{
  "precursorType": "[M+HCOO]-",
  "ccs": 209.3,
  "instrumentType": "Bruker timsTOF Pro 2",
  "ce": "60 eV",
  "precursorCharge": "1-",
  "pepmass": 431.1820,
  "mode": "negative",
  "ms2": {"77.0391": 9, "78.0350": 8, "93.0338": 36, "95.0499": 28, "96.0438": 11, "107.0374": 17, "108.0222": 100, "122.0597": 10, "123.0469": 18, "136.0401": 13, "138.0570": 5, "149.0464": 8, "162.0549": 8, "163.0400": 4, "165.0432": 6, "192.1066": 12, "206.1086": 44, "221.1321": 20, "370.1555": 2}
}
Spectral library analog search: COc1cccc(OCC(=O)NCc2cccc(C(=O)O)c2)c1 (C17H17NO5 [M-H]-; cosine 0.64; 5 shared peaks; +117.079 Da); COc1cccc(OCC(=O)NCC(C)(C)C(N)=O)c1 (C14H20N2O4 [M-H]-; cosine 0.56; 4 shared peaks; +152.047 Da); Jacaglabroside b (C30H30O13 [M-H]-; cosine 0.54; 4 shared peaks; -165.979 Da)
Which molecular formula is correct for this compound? C21H26N2O5
Which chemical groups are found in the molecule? amide, methoxy, benzene ring, piperidine, furan
Suggested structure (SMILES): COc1ccccc1OCC(=O)N1CCC(NC(=O)c2cc(C)oc2C)CC1
